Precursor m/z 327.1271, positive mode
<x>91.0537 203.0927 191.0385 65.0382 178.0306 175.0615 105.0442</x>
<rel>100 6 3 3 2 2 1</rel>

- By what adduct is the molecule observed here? [M+H]+
- From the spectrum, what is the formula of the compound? C17H18N4OS
- Molecular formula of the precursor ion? C17H19N4OS+
- Fragmentation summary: 203.0927 C10H11N4O+, 91.0537 C7H7+
- Index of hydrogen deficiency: 11
- Identify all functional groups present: alcohol; thioether; benzene ring; pyridine
- Deduced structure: OCCCn1c(SCc2ccccc2)nnc1-c1cccnc1
- Instrument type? Orbitrap ID-X
- CE: 60% (normalized)
